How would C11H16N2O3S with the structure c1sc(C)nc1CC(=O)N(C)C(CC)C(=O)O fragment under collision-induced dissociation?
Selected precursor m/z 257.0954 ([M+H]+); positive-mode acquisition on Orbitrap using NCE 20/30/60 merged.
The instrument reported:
- S [> 30 %]: 211.0902, 112.0213, 72.0806, 70.9947
- M [5–30 %]: 257.0958, 239.0853, 130.0320, 118.0862
